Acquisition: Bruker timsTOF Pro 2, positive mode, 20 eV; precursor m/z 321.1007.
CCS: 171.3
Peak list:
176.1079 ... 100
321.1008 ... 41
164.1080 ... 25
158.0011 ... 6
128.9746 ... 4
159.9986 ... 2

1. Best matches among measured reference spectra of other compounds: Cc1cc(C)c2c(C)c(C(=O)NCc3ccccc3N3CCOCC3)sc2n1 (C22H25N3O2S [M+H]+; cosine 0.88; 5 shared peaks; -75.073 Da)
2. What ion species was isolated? [M+H]+
3. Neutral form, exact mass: 320.0928
4. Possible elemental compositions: C9H17ClN8OS (-0.1 ppm), C16H17ClN2O3 (+2.0 ppm), C22H12N2O (-4.8 ppm); 75 CHNOPSFCl formulas within 10 ppm
5. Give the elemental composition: C16H17ClN2O3
6. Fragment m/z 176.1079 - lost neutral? C5H4ClNO2
7. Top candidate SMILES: O=C(NCc1ccccc1N1CCOCC1)c1ccc(Cl)o1
